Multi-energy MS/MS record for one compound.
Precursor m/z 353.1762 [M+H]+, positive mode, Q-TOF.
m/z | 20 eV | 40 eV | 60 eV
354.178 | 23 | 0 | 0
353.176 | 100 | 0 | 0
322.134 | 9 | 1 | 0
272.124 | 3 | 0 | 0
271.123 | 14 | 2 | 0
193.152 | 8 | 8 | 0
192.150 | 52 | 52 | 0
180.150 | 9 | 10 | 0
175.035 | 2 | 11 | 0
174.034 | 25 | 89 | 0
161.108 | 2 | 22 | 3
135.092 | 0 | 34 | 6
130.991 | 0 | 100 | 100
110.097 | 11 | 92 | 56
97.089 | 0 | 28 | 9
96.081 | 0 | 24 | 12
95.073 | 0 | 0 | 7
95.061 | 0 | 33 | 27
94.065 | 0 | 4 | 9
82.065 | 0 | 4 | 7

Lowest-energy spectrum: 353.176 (C15H25N6O2S+) on top. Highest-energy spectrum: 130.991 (C3H3N2O2S+) on top.
- Empirical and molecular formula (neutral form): C15H24N6O2S
- Candidate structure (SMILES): CN1CCCC(CN(C)S(=O)(=O)c2c[nH]cn2)C1c1ccnn1C
